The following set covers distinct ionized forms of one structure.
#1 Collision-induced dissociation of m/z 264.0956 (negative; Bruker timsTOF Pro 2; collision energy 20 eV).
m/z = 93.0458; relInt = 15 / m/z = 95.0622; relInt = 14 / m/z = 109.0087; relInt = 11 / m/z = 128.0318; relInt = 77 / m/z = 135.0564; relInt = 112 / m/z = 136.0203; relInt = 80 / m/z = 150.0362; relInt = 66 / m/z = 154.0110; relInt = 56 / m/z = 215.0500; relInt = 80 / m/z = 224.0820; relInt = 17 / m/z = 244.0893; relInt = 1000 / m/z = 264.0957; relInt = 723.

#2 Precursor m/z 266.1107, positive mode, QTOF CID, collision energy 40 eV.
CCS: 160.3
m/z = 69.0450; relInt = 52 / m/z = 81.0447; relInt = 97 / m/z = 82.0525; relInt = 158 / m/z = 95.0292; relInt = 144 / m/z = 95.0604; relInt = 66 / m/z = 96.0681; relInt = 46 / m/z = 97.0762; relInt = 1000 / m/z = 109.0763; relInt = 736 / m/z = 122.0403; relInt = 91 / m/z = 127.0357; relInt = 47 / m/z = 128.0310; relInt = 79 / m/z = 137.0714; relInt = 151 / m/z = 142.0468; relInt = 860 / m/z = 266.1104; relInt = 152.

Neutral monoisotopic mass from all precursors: 265.1029 from 264.0956 as [M-H]-, 265.1034 from 266.1107 as [M+H]+.
FORMULA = C13H13F2N3O
FRAGMENTS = from the [M+H]+ precursor, 142.0468 C7H6F2N+; 137.0714 C7H9N2O+; 109.0763 C6H9N2+; 97.0762 C5H9N2+; 82.0525 C4H6N2+
SMILES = CCc1nccn1CC(=O)Nc1cc(F)ccc1F
